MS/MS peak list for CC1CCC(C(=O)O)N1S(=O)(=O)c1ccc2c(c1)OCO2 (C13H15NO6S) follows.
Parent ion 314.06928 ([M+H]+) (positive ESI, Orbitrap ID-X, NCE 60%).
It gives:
mz[65.03870]=100 C5H5+,mz[139.03960]=61,mz[121.02889]=55 C7H5O2+,mz[137.02391]=48,mz[84.08099]=31 C5H10N+,mz[109.02879]=21 C6H5O2+,mz[184.99136]=7 C7H5O4S+,mz[67.05436]=6 C5H7+,mz[68.99721]=4 C3HO2+,mz[95.01306]=4 C5H3O2+,mz[82.06535]=4 C5H8N+,mz[107.01311]=4 C6H3O2+,mz[106.06545]=4,mz[55.01798]=3 C3H3O+,mz[53.00232]=3 C3HO+
